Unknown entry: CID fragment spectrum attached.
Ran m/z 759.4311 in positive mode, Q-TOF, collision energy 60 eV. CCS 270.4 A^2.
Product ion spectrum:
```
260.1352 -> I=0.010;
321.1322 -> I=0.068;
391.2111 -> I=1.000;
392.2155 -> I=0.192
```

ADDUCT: [2M+Na]+
PRECURSOR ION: C42H56N8NaO4+
FORMULA: C21H28N4O2
SMILES: CCC(CC)N(C(=O)c1cc2n(n1)CCCO2)C1CCCc2cccnc21
